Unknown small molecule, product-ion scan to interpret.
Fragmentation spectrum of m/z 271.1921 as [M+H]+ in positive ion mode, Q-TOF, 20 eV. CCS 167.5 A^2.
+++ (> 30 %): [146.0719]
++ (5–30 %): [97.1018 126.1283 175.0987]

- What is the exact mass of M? 270.1844
- Ion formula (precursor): C16H23N4+
- Can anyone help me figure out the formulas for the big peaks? 175.0987 C9H11N4+, 146.0719 C8H8N3+, 126.1283 C8H16N+, 97.1018 C7H13+
- Determine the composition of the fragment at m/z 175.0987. C9H11N4+
- Determine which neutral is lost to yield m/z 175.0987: C7H12
- Formula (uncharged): C16H22N4
- Total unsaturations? 8
- Functional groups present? secondary amine, benzene ring
- Compound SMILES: CCC(NCc1nncn1-c1ccccc1)C1CCC1
